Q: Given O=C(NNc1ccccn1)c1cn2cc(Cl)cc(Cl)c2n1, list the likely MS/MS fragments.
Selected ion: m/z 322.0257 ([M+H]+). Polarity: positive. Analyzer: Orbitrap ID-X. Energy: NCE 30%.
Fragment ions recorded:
136.050 (6), 186.982 (60), 230.972 (100), 304.015 (94), 304.999 (10), 322.025 (58)
